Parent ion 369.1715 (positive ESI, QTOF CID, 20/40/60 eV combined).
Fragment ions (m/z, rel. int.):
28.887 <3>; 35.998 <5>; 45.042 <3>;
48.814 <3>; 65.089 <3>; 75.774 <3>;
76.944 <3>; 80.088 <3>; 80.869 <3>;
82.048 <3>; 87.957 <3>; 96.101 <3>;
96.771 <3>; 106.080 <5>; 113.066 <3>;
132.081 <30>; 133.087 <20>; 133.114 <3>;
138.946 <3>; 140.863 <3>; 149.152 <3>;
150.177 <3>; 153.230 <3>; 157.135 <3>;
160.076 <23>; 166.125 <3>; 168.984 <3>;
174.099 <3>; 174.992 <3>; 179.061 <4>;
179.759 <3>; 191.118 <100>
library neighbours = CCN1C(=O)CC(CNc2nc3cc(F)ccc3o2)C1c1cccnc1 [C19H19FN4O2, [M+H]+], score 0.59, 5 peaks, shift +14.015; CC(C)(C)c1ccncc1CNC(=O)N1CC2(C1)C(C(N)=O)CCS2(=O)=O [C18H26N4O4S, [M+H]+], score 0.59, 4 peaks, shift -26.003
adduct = [M+H]+
candidate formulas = C20H21FN4O2 (-1.7 ppm), C17H30F2O2S2 (-3.5 ppm), C14H26ClFN4O4 (+4.2 ppm); 71 CHNOPSFCl formulas within 10 ppm
formula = C20H21FN4O2
rdbe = 12
smiles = CNC(=O)Cc1ccc(NC(C)c2nc(-c3ccc(C)c(F)c3)no2)cc1
